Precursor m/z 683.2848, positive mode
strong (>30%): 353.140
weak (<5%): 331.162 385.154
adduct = [2M+Na]+
formula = C17H19FN4O2
precursor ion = C34H38F2N8NaO4+
instrument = Bruker timsTOF Pro 2
collision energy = 20 eV
ccs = 250.8
